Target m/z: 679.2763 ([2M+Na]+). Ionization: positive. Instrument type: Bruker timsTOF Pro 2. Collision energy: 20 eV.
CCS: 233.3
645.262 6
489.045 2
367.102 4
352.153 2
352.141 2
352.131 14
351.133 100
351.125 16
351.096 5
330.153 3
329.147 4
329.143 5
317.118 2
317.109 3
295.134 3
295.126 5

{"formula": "C18H20N2O4"}
